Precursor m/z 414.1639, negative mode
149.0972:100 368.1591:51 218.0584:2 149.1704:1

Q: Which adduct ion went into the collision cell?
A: [M+HCOO]-
Q: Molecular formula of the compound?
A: C18H22F3N3O2
Q: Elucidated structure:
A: CC(C)(C)c1ccc(OCCNC(=O)Cn2ccc(C(F)(F)F)n2)cc1
Q: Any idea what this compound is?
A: N-[2-(4-tert-butylphenoxy)ethyl]-2-[3-(trifluoromethyl)-1H-pyrazol-1-yl]acetamide
Q: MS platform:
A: Bruker timsTOF Pro 2
Q: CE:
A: 20 eV
Q: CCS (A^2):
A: 205.9
